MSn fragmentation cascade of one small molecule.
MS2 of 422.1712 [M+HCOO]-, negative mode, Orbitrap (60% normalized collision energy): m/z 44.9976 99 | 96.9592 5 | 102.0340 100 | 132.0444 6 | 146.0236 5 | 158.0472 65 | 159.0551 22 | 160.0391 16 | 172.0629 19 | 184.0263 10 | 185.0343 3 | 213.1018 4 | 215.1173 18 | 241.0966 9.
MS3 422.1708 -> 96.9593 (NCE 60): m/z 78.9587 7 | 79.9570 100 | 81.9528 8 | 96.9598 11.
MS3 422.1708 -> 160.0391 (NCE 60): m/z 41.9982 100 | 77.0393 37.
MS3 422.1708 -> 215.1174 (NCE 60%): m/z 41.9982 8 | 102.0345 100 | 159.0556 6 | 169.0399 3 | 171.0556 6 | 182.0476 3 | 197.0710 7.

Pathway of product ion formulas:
C23H24N3O5- -(C14H18N2O3)-> C9H6NO2-
C23H24N3O5- -(C10H9NO4)-> C13H15N2O-
Formula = C22H23N3O3
Smiles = CC(C)Cn1nc(CC(=O)NCC(=O)c2ccccc2)c2ccccc2c1=O
Name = EiM08-38448
